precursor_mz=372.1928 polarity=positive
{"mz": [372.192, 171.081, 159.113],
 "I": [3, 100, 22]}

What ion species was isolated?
[M+H]+
Neutral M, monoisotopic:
371.1845
Provide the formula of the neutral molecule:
C20H25N3O4
Deduce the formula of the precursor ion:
C20H26N3O4+
Which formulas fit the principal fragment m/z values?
171.081 C12H11O+; 159.113 C7H15N2O2+
Present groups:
amide; alcohol; methoxy; urea; benzene ring; pyrrolidine
Inferred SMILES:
CNC(=O)CC1CN(C(=O)NCc2cc(OC)c3ccccc3c2)CC1O
Which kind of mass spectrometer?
Bruker timsTOF Pro 2
Energy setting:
20 eV
CCS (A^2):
186.0
